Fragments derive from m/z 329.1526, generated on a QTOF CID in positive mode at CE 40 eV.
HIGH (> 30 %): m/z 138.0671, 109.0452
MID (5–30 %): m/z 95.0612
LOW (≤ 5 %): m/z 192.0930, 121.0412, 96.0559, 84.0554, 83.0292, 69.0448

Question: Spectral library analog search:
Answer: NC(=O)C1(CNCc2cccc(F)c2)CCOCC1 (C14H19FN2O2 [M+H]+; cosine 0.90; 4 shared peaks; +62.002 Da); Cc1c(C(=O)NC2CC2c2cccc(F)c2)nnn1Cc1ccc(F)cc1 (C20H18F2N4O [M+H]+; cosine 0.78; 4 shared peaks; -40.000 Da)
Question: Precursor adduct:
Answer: [M+H]+
Question: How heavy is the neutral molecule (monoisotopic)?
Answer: 328.1448
Question: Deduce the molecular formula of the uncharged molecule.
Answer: C16H17FN6O
Question: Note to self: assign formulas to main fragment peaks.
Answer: 138.0671 C6H8N3O+; 109.0452 C7H6F+; 96.0559 C4H6N3+
Question: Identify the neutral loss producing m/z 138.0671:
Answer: C10H10FN3
Question: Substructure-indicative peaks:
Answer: 109.0452 = fluorobenzyl
Question: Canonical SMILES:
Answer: Cc1n[nH]c(C)c1NC(=O)Nc1ccnn1Cc1ccc(F)cc1
